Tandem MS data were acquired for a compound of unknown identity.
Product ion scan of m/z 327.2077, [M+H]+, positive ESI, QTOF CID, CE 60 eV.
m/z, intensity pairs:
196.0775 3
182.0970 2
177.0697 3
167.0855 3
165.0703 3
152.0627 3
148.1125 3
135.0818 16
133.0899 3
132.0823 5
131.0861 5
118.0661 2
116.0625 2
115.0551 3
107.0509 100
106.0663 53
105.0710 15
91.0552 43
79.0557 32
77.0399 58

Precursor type [M+H]+; M(neutral) = 327.2077 - 1.0073 = 326.2004 Da.
27 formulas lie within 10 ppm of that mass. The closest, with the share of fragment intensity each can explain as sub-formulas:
C13H26N8S +0.9 ppm, 97%
C20H26N2O2 +3.1 ppm, 99%
C15H27ClN6 +5.7 ppm, 95%
C17H30N2O2S -7.3 ppm, 98%
C13H23FN8O +7.8 ppm, 97%
Result: C20H26N2O2 explains the most MS/MS signal at +3.1 ppm, RDBE 9.
MS2 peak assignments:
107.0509 C7H7O+, loss of C13H20N2O
106.0663 C7H8N+, loss of C13H19NO2
91.0552 C7H7+, loss of C13H20N2O2; benzyl/tropylium
79.0557 C6H7+, loss of C14H20N2O2
77.0399 C6H5+, loss of C14H22N2O2; phenyl
In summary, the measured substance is CCOc1cccc(CNCc2cccc(NC(=O)C(C)C)c2)c1, of composition C20H26N2O2.
